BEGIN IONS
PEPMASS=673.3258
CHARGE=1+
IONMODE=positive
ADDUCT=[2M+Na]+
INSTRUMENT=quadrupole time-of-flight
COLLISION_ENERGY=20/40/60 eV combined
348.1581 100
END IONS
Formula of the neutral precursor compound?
C20H23NO3
Index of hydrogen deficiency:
10
